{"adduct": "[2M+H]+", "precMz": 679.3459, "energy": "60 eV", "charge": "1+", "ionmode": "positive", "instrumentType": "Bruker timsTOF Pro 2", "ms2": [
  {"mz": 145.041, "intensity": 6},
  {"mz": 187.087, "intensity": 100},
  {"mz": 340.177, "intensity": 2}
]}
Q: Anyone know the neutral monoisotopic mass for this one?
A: 339.1695
Q: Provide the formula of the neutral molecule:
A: C18H21N5O2
Q: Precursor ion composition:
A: C36H43N10O4+
Q: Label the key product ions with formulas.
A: 187.087 C11H11N2O+, 145.041 C8H5N2O+
Q: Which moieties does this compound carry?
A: amide; benzene ring; pyrrolidine; imidazole
Q: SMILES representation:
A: Cc1nc(C2CCCN2C(=O)c2ccc3c(c2)ncn3C(C)C)no1
